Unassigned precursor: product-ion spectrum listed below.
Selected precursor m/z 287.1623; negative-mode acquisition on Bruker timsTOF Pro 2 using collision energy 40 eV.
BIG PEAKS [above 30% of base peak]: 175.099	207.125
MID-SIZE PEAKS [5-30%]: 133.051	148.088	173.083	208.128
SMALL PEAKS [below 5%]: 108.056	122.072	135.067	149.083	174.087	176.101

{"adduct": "[M-H]-", "formula": "C14H20N6O", "groups": "methoxy, tertiary amine, pyrrolidine, pyrazole", "smiles": "COC1CC(c2nc(C3CC3)n[nH]2)N(Cc2ccn[nH]2)C1"}
